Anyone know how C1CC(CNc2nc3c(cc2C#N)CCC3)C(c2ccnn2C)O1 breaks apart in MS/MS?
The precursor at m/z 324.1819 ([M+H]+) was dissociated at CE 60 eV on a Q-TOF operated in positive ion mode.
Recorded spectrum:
strong (>30%): 116.0496 118.0655 143.0607 145.0765 172.0876
medium (5-30%): 91.0539 94.0651 117.0572 121.0764 122.0841 123.0922 153.1025
CCS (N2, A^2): 176.7
